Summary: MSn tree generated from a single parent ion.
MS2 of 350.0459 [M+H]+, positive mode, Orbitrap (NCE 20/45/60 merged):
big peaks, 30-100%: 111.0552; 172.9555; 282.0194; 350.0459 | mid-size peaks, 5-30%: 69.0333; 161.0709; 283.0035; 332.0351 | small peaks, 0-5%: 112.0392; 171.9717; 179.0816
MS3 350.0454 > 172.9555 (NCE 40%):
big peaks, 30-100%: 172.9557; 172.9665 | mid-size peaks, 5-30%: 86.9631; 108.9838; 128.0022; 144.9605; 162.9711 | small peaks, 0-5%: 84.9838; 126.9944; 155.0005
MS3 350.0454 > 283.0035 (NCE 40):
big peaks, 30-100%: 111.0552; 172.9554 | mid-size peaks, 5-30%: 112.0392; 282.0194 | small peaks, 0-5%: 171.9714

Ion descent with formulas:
C16H14Cl2N3O2+ -(C9H11N3O)-> C7H3Cl2O+
{"formula": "C16H13Cl2N3O2", "class": "Benzenoids > Benzene and substituted derivatives > Benzoic acids and derivatives", "smiles": "O=C(Nc1ccnc(NC(=O)C2CC2)c1)c1c(Cl)cccc1Cl"}
